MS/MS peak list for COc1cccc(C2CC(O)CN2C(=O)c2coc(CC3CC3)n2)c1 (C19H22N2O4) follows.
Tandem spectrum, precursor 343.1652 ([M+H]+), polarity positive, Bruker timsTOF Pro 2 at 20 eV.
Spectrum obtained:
144.0582 (72) [C10H8O+] | 150.0559 (274) [C8H8NO2+] | 159.0816 (1000) [C11H11O+] | 167.0823 (337) [C8H11N2O2+] | 168.0662 (37) | 191.0827 (26) [C10H11N2O2+] | 209.0933 (398) [C10H13N2O3+] | 325.1545 (137) [C19H21N2O3+]
